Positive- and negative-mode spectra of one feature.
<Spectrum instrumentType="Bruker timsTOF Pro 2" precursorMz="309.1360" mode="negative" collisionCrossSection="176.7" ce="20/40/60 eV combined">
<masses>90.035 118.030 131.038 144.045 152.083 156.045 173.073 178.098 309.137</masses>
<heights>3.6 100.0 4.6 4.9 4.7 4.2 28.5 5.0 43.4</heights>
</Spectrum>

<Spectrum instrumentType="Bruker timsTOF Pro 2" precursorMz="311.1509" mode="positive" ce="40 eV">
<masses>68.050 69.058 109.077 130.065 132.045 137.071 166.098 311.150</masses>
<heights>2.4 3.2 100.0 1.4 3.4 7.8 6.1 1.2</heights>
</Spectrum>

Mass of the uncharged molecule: 310.1433 from 309.1360 as [M-H]-, 310.1436 from 311.1509 as [M+H]+.
Provide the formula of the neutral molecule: C17H18N4O2. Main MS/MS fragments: from the [M+H]+ precursor, 166.098 C8H12N3O+; 137.071 C7H9N2O+; 132.045 C8H6NO+; 109.077 C6H9N2+; 69.058 C4H7N+. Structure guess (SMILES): Cc1n[nH]c(C)c1CC(=O)N1CC(Oc2ccc(C#N)cc2)C1. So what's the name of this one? 4-({1-[2-(3,5-dimethyl-1H-pyrazol-4-yl)acetyl]azetidin-3-yl}oxy)benzonitrile.
